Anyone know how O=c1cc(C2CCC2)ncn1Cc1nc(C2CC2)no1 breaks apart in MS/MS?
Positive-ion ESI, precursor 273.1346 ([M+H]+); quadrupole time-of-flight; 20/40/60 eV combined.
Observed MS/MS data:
30-100%: 245.1043 [C12H13N4O2+],273.1350 [C14H17N4O2+]
5-30%: 96.0452,124.0765,135.0564 [C7H7N2O+],163.0509,163.0873 [C9H11N2O+],191.0821
0-5%: 107.0612 [C6H7N2+],123.0559 [C6H7N2O+],188.0824
CCS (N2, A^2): 170.0
